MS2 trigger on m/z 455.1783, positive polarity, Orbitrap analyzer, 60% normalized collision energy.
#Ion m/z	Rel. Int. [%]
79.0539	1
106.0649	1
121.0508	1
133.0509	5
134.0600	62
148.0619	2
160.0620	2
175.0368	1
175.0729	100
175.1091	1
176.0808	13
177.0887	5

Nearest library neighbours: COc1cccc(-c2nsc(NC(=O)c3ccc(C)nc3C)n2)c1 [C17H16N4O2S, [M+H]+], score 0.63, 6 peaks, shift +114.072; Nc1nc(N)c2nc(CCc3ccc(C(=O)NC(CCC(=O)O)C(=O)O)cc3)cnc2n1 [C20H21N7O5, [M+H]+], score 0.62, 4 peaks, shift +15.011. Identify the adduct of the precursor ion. [M+H]+. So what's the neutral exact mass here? 454.1713. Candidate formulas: C20H22N8O5 (-0.6 ppm), C14H27ClF4N6O4 (-1.8 ppm), C21H26N8S2 (-2.6 ppm), C15H25F3N8O3S (-2.7 ppm); 125 CHNOPSFCl formulas within 5 ppm. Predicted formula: C20H22N8O5. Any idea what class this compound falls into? Carboxylic acids and derivatives / Amino acids, peptides, and analogues. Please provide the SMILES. CN(Cc1cnc2nc(N)nc(N)c2n1)c1ccc(C(=O)NC(CCC(=O)O)C(=O)O)cc1. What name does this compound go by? methotrexate.
